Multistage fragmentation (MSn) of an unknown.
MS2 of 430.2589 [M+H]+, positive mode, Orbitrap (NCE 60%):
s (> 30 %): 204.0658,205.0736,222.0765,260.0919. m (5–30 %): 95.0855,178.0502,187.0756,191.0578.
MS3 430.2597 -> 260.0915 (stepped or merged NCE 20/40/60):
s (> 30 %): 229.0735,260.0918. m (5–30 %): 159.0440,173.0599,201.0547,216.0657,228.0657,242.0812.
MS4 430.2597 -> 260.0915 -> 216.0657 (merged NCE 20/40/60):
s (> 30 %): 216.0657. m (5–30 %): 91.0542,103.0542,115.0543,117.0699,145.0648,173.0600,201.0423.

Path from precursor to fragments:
C25H36NO5+ -(C11H22O)-> C14H14NO4+ -(C2H4O)-> C12H10NO3+
FORMULA: C25H35NO5
CLASS: Organoheterocyclic compounds > Isoindoles and derivatives > Isoindolines
NAME: Stachybotramide
SMILES: CC1CCC2C(C)(C)C(O)CCC2(C)C12Cc1c(O)cc3c(c1O2)CN(CCO)C3=O
REPORTED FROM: Stachybotrys cylindrospora, Stachybotrys chartarum
